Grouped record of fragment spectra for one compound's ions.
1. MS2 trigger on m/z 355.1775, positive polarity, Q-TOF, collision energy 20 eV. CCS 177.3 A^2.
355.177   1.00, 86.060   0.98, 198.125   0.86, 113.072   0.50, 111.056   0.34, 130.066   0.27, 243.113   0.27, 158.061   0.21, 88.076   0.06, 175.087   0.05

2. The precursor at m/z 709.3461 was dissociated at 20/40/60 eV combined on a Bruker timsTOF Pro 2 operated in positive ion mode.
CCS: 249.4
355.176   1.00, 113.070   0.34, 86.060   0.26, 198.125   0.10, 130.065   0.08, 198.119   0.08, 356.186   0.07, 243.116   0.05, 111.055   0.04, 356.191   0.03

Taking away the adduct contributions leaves 354.1702 from 355.1775 as [M+H]+; 354.1694 from 709.3461 as [2M+H]+.
{"formula": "C19H22N4O3", "fragments": "from the [2M+H]+ precursor, 355.176 C19H23N4O3+, 198.125 C9H16N3O2+, 130.065 C9H8N+, 113.070 C5H9N2O+, 86.060 C4H8NO+", "smiles": "CC(C)c1nnc(C2COCCN2C(=O)CCc2ccc(C#N)cc2)o1"}
